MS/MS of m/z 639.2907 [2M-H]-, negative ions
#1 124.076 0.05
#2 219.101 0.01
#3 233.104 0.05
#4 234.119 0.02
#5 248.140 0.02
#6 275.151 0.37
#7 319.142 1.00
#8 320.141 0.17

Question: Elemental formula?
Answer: C15H20N4O4
Question: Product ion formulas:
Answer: 319.142 C15H19N4O4-, 275.151 C14H19N4O2-, 233.104 C11H13N4O2-, 124.076 C7H10NO-
Question: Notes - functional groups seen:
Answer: carboxylic acid; amide; pyrazole
Question: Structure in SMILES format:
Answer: Cc1noc(C)c1C(C)C(=O)Nc1cnn(C(C)(C)C(=O)O)c1
Question: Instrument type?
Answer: Bruker timsTOF Pro 2
Question: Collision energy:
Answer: 20/40/60 eV combined
Question: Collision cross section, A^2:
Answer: 262.1
